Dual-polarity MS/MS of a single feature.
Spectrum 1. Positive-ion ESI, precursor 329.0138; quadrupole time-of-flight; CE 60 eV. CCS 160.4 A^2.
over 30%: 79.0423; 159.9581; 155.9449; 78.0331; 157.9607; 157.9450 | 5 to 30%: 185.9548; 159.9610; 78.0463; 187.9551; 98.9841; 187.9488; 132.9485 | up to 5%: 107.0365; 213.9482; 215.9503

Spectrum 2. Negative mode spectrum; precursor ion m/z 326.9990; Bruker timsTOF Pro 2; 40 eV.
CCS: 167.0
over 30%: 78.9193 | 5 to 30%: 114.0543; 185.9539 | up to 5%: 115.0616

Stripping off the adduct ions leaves 328.0065 from 329.0138 as [M+H]+, 328.0063 from 326.9990 as [M-H]-.
- Composition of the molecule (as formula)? C12H13BrN2O4
- Identify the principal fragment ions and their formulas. from the [M+H]+ precursor, 185.9548 C6H5BrNO+; 157.9607 C5H5BrN+; 155.9449 C5H3BrN+; 79.0423 C5H5N+; 78.0331 C5H4N+
- Structural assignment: O=C(O)C1CCN(C(=O)Cn2cc(Br)ccc2=O)C1
